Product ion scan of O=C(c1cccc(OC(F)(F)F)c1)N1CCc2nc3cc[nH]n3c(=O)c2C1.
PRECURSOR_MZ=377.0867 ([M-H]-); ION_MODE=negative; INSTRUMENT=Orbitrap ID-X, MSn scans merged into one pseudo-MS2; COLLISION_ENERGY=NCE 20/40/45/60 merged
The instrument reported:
              mz    Abundance (%)            label
==================================================
         41.9983               20             CNO-
         65.0144               10
         84.9904               60            CF3O-
        106.0411               18          C5H4N3-
        131.0376                6
        160.0513              100         C8H6N3O-
        204.0269               21
        377.0858               56    C17H12F3N4O3-
